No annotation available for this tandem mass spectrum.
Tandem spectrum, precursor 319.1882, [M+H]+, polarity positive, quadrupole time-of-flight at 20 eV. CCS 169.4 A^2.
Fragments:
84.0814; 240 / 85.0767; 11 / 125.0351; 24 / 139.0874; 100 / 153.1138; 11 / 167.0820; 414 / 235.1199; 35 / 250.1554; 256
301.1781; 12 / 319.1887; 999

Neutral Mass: 318.1804
Fragments: 250.1554 C13H20N3O2+, 167.0820 C8H11N2O2+, 139.0874 C7H11N2O+, 84.0814 C5H10N+
Diagnostic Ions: 84.0814 = tetrahydropyridinium (piperidine type)
Formula: C15H22N6O2
Rdbe: 8
Groups: amide; piperidine
Smiles: CCCc1noc(CCC(=O)N2CCCC(n3cncn3)C2)n1
